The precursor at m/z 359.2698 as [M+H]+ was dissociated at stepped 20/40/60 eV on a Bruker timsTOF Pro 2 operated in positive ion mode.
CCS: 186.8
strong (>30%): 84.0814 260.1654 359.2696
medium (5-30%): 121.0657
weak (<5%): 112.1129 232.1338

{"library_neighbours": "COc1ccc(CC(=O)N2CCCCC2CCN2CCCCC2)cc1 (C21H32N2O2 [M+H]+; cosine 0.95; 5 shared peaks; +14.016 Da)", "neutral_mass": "358.2620", "formula": "C22H34N2O2", "fragments": "260.1654 C16H22NO2+, 121.0657 C8H9O+, 112.1129 C7H14N+, 84.0814 C5H10N+", "smiles": "COc1ccc(CC(=O)N2CCCCC2CCN2CCCCCC2)cc1", "name": "1-{2-[2-(azepan-1-yl)ethyl]piperidin-1-yl}-2-(4-methoxyphenyl)ethan-1-one"}
